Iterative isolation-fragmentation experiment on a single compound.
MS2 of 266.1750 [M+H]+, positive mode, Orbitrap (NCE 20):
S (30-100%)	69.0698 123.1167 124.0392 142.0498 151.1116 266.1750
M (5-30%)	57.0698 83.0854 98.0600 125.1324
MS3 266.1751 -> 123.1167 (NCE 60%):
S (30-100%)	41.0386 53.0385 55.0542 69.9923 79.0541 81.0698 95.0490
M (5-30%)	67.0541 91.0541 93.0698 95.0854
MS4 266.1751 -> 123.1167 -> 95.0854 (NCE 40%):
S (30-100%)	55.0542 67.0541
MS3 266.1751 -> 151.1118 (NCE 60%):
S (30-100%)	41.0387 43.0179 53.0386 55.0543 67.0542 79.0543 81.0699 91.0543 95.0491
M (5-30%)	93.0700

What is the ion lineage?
C15H24NO3+ -(C6H9NO3)-> C9H15+ -(C2H4)-> C7H11+
C15H24NO3+ -(C5H9NO2)-> C10H15O+
{"formula": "C15H23NO3", "smiles": "CC(C)=CC1C(C(=O)NC2CC(C(=O)O)C2)C1(C)C"}
